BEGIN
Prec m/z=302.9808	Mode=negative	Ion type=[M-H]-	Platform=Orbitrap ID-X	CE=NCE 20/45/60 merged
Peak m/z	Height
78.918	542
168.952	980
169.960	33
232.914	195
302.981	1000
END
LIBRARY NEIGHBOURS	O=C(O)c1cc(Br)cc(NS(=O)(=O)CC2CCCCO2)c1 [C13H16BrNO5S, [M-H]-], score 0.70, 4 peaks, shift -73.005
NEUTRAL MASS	303.9881
FORMULA	C10H13BrN2O2S
FRAGMENTS	232.914 C6H4BrNO2S-; 168.952 C6H4BrN-; 78.918 Br-
CLASS	Benzene and substituted derivatives / Sulfanilides
SMILES	O=S(=O)(Nc1ccc(Br)cc1)N1CCCC1
